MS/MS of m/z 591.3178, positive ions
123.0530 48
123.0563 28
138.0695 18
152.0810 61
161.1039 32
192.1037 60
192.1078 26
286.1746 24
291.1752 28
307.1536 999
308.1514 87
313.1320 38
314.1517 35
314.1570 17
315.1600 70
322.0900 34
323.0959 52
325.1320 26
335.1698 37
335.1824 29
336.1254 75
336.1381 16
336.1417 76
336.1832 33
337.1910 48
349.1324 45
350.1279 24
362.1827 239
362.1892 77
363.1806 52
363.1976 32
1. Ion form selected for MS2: [2M+Na]+
2. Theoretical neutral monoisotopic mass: 284.1637
3. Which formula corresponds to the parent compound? C16H20N4O
4. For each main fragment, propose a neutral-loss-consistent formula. 307.1536 C16H20N4NaO+, 152.0810 C7H10N3O+, 123.0530 C4H8N2NaO+
5. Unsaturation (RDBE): 9
6. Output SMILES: C1(NC(=O)Nc2cn(C)nc2CC)Cc2ccccc2C1
7. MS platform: Bruker timsTOF Pro 2
8. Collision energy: 20/40/60 eV combined
9. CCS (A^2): 249.5
